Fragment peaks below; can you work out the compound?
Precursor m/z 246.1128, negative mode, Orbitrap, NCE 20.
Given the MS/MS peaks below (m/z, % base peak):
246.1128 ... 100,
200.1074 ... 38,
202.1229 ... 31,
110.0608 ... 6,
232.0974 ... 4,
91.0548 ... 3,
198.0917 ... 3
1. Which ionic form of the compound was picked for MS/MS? [M-H]-
2. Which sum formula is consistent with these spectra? C14H17NO3
3. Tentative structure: Cc1ccc(C(=O)N2CCCCC2C(=O)O)cc1
4. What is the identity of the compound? 1-(4-METHYLBENZOYL)PIPERIDINE-2-CARBOXYLIC ACID
